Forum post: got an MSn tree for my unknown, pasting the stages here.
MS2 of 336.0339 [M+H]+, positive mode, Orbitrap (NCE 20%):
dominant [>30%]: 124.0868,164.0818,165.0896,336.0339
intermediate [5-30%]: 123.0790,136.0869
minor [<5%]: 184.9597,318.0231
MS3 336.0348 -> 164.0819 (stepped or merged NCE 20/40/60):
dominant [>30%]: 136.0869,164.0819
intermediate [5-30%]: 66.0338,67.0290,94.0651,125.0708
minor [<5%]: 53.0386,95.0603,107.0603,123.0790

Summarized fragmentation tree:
C14H15BrN3O2+ -(C6H5BrO)-> C8H10N3O+
FORMULA	C14H14BrN3O2
SMILES	Cc1cc(C)nc(NC(=O)COc2ccc(Br)cc2)n1
